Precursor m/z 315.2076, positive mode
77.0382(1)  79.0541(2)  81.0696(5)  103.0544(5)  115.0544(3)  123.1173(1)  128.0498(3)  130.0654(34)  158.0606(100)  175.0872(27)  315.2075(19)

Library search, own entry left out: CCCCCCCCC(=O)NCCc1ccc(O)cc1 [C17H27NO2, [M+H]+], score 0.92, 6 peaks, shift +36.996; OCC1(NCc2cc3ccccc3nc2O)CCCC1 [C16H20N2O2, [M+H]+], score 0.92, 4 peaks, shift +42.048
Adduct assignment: [M+H]+
Possible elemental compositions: C17H31O3P (-2.4 ppm), C19H26N2O2 (+2.8 ppm), C13H28F2N2O4 (-4.4 ppm), C14H27ClN6 (+5.6 ppm); 19 CHNOPSFCl formulas within 10 ppm
Elemental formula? C19H26N2O2
Number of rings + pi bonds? 8
Assigned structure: CC(CO)(NCc1cc2ccccc2nc1O)C1CCCCC1
Which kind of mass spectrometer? Bruker timsTOF Pro 2
Collision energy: 20/40/60 eV combined
Collision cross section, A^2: 179.5
